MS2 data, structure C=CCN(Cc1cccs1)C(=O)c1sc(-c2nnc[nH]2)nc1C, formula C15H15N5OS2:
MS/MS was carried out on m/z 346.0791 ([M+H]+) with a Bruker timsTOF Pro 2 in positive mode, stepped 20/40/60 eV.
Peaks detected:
large [> 30 %]:
97.011 193.019 193.055 346.080
medium [5–30 %]:
95.036 111.997 165.024 166.031
